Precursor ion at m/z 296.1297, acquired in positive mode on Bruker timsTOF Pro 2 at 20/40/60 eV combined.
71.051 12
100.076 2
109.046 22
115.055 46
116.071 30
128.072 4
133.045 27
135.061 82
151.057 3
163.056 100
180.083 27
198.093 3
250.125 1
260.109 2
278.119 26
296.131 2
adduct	[M+H]+
neutral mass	295.1220
formula	C15H18FNO4
fragments	180.083 C10H11FNO+; 163.056 C10H8FO+; 135.061 C9H8F+; 133.045 C9H6F+; 116.071 C5H10NO2+
diagnostic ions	109.046 = fluorobenzyl
smiles	O=C(O)C(CNC(=O)C1CCCO1)Cc1cccc(F)c1
name	2-[(3-fluorophenyl)methyl]-3-[(oxolan-2-yl)formamido]propanoic acid
